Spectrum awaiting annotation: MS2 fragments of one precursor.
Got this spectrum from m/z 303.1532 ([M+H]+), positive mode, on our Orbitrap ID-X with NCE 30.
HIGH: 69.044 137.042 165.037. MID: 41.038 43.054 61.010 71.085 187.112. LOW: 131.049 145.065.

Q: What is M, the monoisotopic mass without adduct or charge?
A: 302.1453
Q: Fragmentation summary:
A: 187.112 C13H15O+; 165.037 C9H9OS+; 145.065 C10H9O+; 137.042 C8H9S+; 71.085 C5H11+; 69.044 C3H5N2+; 43.054 C3H7+; 41.038 C3H5+
Q: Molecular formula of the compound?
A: C17H22N2OS
Q: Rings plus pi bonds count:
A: 8
Q: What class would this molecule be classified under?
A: Phenol ethers
Q: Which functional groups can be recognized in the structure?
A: thioether, benzene ring, imidazole
Q: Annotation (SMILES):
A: CCCCCOc1ccccc1C(=CSC)n1ccnc1
Q: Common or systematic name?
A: Neticonazole
